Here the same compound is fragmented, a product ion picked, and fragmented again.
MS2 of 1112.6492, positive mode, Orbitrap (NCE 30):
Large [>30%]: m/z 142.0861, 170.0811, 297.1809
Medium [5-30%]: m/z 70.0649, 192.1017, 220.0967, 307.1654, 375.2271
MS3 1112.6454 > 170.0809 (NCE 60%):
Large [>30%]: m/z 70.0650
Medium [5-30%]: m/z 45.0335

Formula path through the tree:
C57H90N7O15+ -(C49H78N6O12)-> C8H12NO3+
1. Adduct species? [M+H]+
2. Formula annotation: C57H89N7O15
3. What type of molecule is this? Organic acids and derivatives > Peptidomimetics
4. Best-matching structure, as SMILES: CCC(C)C1NC(=O)C(NC(=O)C(CC(C)C)N(C)C(=O)C2CCCN2C(=O)C(C)O)C(C)OC(=O)C(Cc2ccc(OC)cc2)N(C)C(=O)C2CCCN2C(=O)C(CC(C)C)NC(=O)C(C)C(=O)C(C(C)C)OC(=O)CC1O
5. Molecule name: Didemnin B
